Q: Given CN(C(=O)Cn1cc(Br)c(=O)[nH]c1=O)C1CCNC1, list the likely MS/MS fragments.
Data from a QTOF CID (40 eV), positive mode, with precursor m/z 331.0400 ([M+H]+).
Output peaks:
{"moz": [68.0508, 73.0765, 85.0777, 96.0590, 101.1073, 104.9342, 105.9299, 139.0859, 159.9398, 202.9457, 230.9405, 331.0438],
 "i": [3, 3, 2, 4, 9, 10, 3, 2, 100, 76, 13, 4],
 "annotation": ["C4H6N+", "C3H9N2+", "C4H9N2+", "C6H8O+", "C5H13N2+", "", "", "C7H11N2O+", "", "C5H4BrN2O2+", "C6H4BrN2O3+", "C11H16BrN4O3+"]}
Ion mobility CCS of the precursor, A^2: 169.3
